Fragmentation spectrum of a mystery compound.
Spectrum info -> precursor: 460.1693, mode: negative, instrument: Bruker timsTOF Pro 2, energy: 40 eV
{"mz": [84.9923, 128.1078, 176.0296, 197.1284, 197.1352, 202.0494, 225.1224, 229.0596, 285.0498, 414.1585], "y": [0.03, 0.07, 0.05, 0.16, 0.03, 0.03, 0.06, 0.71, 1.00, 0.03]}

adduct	[M+HCOO]-
neutral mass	415.1719
precursor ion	C20H25F3N3O6-
fragments	285.0498 C12H8F3N2O3-; 229.0596 C10H8F3N2O-; 197.1284 C10H17N2O2-; 128.1078 C7H14NO-
formula	C19H24F3N3O4
rdbe	8
groups	lactam, urea, benzene ring, morpholine, trifluoromethyl
smiles	CCC1CN(C(=O)NC2CCN(c3cccc(OC(F)(F)F)c3)C2=O)CC(C)O1
